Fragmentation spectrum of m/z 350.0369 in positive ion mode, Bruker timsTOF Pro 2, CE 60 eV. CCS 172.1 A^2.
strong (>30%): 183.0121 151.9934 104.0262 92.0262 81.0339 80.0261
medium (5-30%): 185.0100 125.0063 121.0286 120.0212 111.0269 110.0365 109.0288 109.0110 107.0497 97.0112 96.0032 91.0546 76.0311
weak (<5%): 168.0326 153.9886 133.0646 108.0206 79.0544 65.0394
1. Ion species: [M+H]+
2. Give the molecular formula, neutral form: C15H12ClN3O3S
3. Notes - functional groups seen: amide; benzene ring; imidazole; aryl chloride
4. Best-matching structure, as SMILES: CS(=O)(=O)c1ccccc1C(=O)Nc1nc2ccc(Cl)cc2[nH]1
5. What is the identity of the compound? N-(6-chloro-1H-1,3-benzodiazol-2-yl)-2-methanesulfonylbenzamide
